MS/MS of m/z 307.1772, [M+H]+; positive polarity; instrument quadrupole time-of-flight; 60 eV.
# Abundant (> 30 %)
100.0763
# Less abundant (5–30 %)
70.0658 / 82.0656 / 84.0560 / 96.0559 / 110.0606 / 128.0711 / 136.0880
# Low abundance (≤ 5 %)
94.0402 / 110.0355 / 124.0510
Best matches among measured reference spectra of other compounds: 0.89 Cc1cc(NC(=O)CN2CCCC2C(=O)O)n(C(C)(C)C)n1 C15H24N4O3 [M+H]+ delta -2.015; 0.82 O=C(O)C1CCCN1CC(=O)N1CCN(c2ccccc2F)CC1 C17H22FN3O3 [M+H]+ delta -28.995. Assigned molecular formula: C15H22N4O3. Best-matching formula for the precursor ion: C15H23N4O3+. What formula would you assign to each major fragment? 128.0711 C6H10NO2+; 110.0606 C6H8NO+; 100.0763 C5H10NO+; 96.0559 C4H6N3+; 70.0658 C4H8N+. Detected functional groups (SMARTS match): carboxylic acid; amide; tertiary amine; pyrrolidine; pyrazole. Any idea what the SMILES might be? O=C(CN1CCCC1C(=O)O)Nc1ccnn1C1CCCC1.
